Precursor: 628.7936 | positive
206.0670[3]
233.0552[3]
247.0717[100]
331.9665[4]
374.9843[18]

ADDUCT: [M+H]+
NEUTRAL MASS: 627.7853
FORMULA: C12H11I3N2O4
FRAGMENTS: 374.9843 C12H12IN2O4+
CLASS: Benzenoids > Benzene and substituted derivatives > Benzoic acids and derivatives
NAME: Metrizoic acid
SMILES: CC(=O)Nc1c(I)c(C(=O)O)c(I)c(N(C)C(C)=O)c1I
INSTRUMENT: Orbitrap ID-X
COLLISION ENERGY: NCE 30
